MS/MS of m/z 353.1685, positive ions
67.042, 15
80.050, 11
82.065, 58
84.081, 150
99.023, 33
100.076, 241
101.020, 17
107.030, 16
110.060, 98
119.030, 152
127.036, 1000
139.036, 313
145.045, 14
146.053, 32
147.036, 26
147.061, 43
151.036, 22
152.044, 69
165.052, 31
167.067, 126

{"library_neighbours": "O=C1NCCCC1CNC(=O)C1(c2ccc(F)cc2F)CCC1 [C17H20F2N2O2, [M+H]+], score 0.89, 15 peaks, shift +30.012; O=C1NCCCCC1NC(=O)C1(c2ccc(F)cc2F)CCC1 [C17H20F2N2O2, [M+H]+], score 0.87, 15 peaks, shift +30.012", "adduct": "[M+H]+", "formula": "C18H22F2N2O3", "precursor_ion": "C18H23F2N2O3+", "diagnostic_ions": "84.081 = tetrahydropyridinium (piperidine type)", "groups": "amide; alcohol; benzene ring; piperidine; aryl fluoride", "smiles": "CC(=O)N1CCCC(O)(C(=O)NCC2(c3ccc(F)cc3F)CC2)C1", "instrument": "Bruker timsTOF Pro 2", "collision_energy": "60 eV", "ccs": "177.4"}
